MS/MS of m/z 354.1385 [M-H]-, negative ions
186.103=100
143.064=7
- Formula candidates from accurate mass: C18H21N5OS (-2.5 ppm), C16H26N3O2PS (-7.2 ppm), C21H25NS2 (+8.3 ppm), C10H17F4N9O (-9.7 ppm); 56 CHNOPSFCl formulas within 10 ppm
- Formula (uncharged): C18H21N5OS
- Label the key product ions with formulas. 186.103 C11H12N3-; 143.064 C6H11N2S-
- Please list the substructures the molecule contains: aniline nitrogen; nitrile; urea; benzene ring; piperazine; thiazole
- Annotation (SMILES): Cc1nc(C)c(CNC(=O)N2CCN(c3ccccc3C#N)CC2)s1
- MS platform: Bruker timsTOF Pro 2
- Collision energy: 20 eV
- Collision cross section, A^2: 192.6
